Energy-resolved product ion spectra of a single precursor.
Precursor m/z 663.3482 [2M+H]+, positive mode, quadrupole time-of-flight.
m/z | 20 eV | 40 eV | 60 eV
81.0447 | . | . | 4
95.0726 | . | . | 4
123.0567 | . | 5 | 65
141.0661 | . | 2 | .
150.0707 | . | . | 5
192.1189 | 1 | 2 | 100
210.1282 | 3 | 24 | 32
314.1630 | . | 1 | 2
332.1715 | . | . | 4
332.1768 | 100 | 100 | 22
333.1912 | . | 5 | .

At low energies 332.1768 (C18H23FN3O2+) dominates the spectrum; 192.1189 (C12H15FN+) does so at high energies.
Formula	C18H22FN3O2
Smiles	O=C(CCc1cnc[nH]1)N1CCC(O)(Cc2ccccc2F)CC1
